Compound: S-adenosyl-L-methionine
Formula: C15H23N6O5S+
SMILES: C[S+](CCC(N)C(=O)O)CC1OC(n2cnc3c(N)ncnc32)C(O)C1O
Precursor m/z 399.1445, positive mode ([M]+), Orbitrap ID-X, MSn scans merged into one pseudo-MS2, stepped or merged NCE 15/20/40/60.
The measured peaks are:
56.0493 | 98; 61.0105 | 69; 69.0333 | 103;
97.0282 | 771; 102.0548 | 126; 136.0616 | 287;
250.0931 | 999; 298.0967 | 116
